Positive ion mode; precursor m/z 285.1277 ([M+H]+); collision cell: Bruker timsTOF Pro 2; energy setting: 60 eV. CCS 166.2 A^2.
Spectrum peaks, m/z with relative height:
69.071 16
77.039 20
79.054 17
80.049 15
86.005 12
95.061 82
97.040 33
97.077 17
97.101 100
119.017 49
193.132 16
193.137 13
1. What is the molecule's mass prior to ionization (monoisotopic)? 284.1195
2. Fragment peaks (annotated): 119.017 C4H7O2S+, 97.101 C7H13+, 95.061 C5H7N2+
3. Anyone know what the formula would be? C13H20N2O3S
4. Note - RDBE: 5
5. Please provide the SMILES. O=S1(=O)CCC(c2noc(C3CCCCCC3)n2)C1
6. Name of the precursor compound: 3-(5-cycloheptyl-1,2,4-oxadiazol-3-yl)-1lambda6-thiolane-1,1-dione
